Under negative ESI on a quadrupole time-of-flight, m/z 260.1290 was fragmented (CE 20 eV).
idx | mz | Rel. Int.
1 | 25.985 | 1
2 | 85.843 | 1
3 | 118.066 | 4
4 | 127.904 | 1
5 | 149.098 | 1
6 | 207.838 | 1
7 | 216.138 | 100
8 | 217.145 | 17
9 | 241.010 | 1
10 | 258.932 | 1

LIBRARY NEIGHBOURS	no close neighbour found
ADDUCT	[M-H]-
FORMULA	C15H19NO3
FRAGMENTS	216.138 C14H18NO-; 118.066 C8H8N-
NEUTRAL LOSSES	CO2 (carbon dioxide) to 216.138
SMILES	CC(C)C(C)C(=O)N1CC(C(=O)O)c2ccccc21
